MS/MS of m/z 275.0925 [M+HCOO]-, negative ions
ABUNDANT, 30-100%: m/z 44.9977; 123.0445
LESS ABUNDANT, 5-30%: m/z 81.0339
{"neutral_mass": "230.0943", "formula": "C14H14O3", "fragments": "123.0445 C7H7O2-; 81.0339 C5H5O-", "np_class": "Shikimates and Phenylpropanoids; Stilbenoids", "groups": "phenol, benzene ring", "smiles": "c1(O)ccc(CCc2cc(O)cc(O)c2)cc1", "name": "Dihydroresveratrol", "reported_from": "Hydrangea serrata, Hydrangea macrophylla", "instrument": "Orbitrap ID-X", "collision_energy": "60% (normalized)"}
